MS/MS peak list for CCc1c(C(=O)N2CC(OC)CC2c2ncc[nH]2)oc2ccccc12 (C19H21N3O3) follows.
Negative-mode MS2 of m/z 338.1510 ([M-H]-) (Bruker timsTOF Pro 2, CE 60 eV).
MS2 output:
{105.0457, 999} C6H5N2-; {117.0453, 231} C7H5N2-; {101.0378, 157} C8H5-; {91.0294, 149} C5H3N2-; {117.0709, 122} C9H9-; {117.0302, 59}; {117.0345, 50} C8H5O-; {145.0663, 38} C10H9O-
Ion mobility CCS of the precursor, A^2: 181.1
